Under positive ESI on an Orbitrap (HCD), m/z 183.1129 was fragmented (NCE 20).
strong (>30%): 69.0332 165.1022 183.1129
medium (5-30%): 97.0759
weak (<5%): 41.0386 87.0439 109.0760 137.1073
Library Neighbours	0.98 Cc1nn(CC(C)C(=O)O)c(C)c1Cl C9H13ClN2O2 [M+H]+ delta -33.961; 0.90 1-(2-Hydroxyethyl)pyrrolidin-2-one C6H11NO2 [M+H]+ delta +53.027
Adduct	[M+H]+
Candidate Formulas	C9H14N2O2 (+0.5 ppm)
Formula	C9H14N2O2
Precursor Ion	C9H15N2O2+
Fragments	165.1022 C9H13N2O+; 109.0760 C6H9N2+; 97.0759 C5H9N2+; 69.0332 C4H5O+
Smiles	Cc1cc(C)n(CC(C)C(=O)O)n1
